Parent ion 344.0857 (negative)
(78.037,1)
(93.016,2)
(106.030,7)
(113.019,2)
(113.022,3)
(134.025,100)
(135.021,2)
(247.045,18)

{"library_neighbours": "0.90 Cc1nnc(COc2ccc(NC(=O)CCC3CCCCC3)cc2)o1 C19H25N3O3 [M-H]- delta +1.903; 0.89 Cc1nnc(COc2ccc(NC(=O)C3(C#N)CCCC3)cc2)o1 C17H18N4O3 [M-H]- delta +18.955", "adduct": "[M-H]-", "formula": "C17H13F2N3O3", "precursor_ion": "C17H12F2N3O3-", "smiles": "Cc1noc(COc2ccc(NC(=O)c3cc(F)ccc3F)cc2)n1", "instrument": "Bruker timsTOF Pro 2", "collision_energy": "40 eV", "ccs": "186.7"}
